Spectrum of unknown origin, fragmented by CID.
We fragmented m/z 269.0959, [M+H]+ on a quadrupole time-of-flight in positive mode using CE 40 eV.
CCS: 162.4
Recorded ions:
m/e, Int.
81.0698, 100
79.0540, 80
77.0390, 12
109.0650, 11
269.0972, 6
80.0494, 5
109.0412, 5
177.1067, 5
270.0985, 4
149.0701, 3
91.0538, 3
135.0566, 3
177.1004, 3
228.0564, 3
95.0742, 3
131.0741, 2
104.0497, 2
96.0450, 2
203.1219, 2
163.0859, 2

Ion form [M+H]+; neutral M computed as 269.0959 - 1.0073 = 268.0886.
28 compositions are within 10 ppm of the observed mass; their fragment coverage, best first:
C12H16N2O3S +1.7 ppm, 96%
C10H10F2N6O +0.8 ppm, 95%
C10H13FN6S -7.5 ppm, 95%
C12H14ClFN4 -1.8 ppm, 94%
C13H9FN6 +5.0 ppm, 92%
NOTE: C12H16N2O3S and C10H10F2N6O tie on coverage -> reporting C12H16N2O3S (+1.7 ppm, RDBE 6)
Breaking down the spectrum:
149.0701 C8H9N2O+, loss of C4H8O2S
109.0412 C5H5N2O+, loss of C7H12O2S
81.0698 C6H9+, loss of C6H8N2O3S
79.0540 C6H7+, loss of C6H10N2O3S
Cleavage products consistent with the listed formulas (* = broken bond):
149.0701 *c1noc(C2CC2C2CC2)n1
109.0412 *c1noc(C2CC2*)n1
81.0698 *C1CC1C1CC1
79.0540 *C1CC1C1CC1
We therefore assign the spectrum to O=S1(=O)CCC(c2noc(C3CC3C3CC3)n2)C1, a compound of formula C12H16N2O3S.
Note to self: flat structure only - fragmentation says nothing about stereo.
